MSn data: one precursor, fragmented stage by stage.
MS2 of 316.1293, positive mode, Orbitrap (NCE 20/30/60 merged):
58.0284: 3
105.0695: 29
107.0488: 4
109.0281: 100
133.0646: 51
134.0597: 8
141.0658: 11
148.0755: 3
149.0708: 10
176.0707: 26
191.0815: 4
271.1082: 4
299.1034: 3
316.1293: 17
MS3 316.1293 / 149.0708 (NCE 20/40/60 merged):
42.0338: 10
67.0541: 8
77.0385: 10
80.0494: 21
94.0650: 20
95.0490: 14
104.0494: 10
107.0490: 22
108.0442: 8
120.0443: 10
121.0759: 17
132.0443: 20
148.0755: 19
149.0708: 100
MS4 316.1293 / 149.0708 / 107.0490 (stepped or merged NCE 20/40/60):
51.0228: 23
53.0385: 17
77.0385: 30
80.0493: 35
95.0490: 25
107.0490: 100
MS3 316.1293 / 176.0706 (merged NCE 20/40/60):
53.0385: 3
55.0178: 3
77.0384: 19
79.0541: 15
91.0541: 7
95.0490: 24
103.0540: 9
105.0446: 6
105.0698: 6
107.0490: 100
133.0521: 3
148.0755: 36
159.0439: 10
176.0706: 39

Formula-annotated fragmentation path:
C16H18N3O4+, minus C8H9NO3 gives C8H9N2O+, minus CH2N2 gives C7H7O+
C16H18N3O4+, minus C6H8N2O2 gives C10H10NO2+
adduct: [M+H]+
formula: C16H17N3O4
smiles: c1(C(=O)NN=C(C)c2ccccc2OCC(N)=O)ccoc1C
